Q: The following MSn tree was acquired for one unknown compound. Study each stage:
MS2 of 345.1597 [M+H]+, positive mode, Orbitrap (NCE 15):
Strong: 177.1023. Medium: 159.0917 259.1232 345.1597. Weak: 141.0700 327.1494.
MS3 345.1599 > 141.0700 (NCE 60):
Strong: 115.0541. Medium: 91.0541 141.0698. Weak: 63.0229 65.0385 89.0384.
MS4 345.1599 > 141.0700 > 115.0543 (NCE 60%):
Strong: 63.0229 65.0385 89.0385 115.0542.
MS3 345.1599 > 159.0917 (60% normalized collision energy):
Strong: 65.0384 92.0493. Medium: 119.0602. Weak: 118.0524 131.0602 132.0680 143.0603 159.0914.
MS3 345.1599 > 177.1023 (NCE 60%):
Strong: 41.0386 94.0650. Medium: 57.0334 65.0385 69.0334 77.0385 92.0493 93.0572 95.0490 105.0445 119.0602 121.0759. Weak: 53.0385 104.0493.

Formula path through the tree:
C22H21N2O2+ -(C11H12N2O2)-> C11H9+ -(C2H2)-> C9H7+
C22H21N2O2+ -(C12H10O2)-> C10H11N2+
C22H21N2O2+ -(C12H8O)-> C10H13N2O+
What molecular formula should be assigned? C22H20N2O2. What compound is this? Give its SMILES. CC1CN(C(=O)Cc2cccc3ccccc23)c2ccccc2NC1=O.
